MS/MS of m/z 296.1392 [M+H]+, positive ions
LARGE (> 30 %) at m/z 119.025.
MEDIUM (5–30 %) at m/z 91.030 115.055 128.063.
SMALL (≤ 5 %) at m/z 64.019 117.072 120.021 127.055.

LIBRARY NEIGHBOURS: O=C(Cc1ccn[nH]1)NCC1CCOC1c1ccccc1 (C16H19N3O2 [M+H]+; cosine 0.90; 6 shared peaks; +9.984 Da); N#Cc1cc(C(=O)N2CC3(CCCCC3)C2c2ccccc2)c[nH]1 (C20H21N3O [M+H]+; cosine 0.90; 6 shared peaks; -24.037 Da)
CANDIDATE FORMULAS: C17H17N3O2 (-0.5 ppm), C12H17F4N3O (+3.9 ppm), C10H14FN9O (+4.7 ppm), C15H16F3N3 (+7.8 ppm); 24 CHNOPSFCl formulas within 10 ppm
FORMULA: C17H17N3O2
FRAGMENTS: 128.063 C10H8+; 127.055 C10H7+; 119.025 C6H3N2O+; 115.055 C9H7+; 91.030 C5H3N2+
SMILES: N#Cc1cc(C(=O)NCC2CCOC2c2ccccc2)c[nH]1
INSTRUMENT: Bruker timsTOF Pro 2
COLLISION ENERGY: 60 eV
CCS: 175.5
